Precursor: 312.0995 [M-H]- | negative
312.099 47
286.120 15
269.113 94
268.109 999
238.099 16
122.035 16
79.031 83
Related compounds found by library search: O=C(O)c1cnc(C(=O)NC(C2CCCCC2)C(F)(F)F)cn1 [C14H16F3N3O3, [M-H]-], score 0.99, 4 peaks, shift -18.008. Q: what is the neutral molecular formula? C16H15N3O4. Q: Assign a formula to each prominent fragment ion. 268.109 C15H14N3O2-; 79.031 C4H3N2-. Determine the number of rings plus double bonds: 11. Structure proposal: C1(NC(=O)c2cnc(C(=O)O)cn2)(c2ccc(OC)cc2)CC1. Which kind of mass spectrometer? Bruker timsTOF Pro 2. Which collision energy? stepped 20/40/60 eV. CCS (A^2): 188.8.
